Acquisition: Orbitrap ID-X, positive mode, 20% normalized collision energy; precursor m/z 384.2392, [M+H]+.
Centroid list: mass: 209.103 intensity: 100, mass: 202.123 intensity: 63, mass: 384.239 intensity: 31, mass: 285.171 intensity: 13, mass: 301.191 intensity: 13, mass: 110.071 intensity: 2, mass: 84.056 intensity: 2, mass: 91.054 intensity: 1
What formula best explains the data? C21H29N5O2. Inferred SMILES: n1ncn(C)c1C1CC(OC)CN1C(=O)N1CCC(Cc2ccccc2)CC1.
